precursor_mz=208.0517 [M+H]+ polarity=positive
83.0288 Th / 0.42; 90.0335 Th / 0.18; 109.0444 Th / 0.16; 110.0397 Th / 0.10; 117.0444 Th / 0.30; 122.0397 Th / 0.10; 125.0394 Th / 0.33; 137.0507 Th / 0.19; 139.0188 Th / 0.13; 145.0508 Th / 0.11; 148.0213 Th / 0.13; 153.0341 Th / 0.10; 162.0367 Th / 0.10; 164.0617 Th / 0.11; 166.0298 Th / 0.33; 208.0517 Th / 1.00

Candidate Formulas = C9H6FN3O2 (+0.1 ppm), C10H10NO2P (-2.4 ppm), C11H10ClNO (-3.2 ppm)
Formula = C9H6FN3O2
Rdbe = 8
Groups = carboxylic acid; benzene ring; aryl fluoride
Smiles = n1(-c2ccc(C(=O)O)cc2F)cncn1
Instrument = Orbitrap ID-X
Collision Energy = 45% (normalized)
